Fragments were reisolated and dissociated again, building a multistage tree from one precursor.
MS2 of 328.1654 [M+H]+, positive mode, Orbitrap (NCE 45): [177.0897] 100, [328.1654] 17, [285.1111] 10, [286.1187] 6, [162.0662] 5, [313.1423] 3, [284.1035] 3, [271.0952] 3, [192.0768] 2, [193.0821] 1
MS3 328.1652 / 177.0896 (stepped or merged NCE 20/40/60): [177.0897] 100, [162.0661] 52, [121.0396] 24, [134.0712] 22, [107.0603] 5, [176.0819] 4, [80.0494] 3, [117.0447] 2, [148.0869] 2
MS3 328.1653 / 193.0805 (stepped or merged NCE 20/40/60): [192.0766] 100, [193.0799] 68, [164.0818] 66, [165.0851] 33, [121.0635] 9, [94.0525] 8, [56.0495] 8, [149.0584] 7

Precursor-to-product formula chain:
C18H22N3O3+, minus C9H11O2 gives C9H11N3O+
Formula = C18H21N3O3
Smiles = CCCOc1cccc(Oc2cc3c(cc2N)n(C)c(=O)n3C)c1
